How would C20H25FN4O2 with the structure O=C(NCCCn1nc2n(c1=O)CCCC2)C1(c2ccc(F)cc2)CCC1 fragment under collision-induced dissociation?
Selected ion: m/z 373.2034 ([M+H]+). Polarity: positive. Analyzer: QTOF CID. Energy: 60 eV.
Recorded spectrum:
+++ above 30% of base peak at m/z 152.082,149.076,121.045,109.045.
++ 5-30% at m/z 180.114,147.061,134.053,129.070,101.039,82.065.
+ below 5% at m/z 83.029.
CCS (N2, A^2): 193.9
